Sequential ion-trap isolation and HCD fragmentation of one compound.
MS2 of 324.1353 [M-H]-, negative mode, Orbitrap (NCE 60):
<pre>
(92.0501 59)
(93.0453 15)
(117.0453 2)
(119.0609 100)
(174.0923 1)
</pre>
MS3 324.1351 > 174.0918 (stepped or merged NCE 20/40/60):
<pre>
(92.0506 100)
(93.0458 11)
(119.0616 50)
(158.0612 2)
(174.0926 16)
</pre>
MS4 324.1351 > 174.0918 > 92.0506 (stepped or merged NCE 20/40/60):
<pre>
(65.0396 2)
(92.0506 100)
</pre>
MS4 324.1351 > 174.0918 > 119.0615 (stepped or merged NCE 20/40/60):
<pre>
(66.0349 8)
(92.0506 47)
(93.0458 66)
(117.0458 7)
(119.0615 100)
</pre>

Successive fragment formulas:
C18H18N3O3- -(C7H6N2O2)-> C11H12NO- -(C5H6O)-> C6H6N-
- Empirical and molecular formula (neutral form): C18H19N3O3
- SMILES: O=C(O)c1cccc(N2CCCC(C(=O)Nc3ccccc3)C2)n1
- Exam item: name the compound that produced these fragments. 6-[3-(phenylcarbamoyl)piperidin-1-yl]pyridine-2-carboxylic acid
